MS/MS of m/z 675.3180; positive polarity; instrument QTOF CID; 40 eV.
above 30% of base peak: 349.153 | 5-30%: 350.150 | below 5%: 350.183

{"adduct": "[2M+Na]+", "neutral_mass": "326.1630", "formula": "C19H22N2O3", "fragments": "349.153 C19H22N2NaO3+"}
